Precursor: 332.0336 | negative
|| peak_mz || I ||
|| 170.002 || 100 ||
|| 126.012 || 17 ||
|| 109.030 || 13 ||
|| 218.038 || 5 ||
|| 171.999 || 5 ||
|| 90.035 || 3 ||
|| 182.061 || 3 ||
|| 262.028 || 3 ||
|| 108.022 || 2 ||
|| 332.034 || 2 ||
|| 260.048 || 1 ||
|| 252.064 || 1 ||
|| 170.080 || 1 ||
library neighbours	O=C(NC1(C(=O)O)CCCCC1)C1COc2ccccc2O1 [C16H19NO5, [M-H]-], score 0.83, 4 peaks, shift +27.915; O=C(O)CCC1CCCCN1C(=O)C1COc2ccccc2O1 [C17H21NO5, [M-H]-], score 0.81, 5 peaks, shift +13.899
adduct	[M-H]-
formula	C16H12ClNO5
fragments	170.002 C7H5ClNO2-, 126.012 C6H5ClN-, 109.030 C6H5O2-
groups	carboxylic acid; amide; benzene ring; aryl chloride
smiles	O=C(O)c1cc(Cl)cc(NC(=O)C2COc3ccccc3O2)c1
instrument	Bruker timsTOF Pro 2
collision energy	20/40/60 eV combined
ccs	172.4
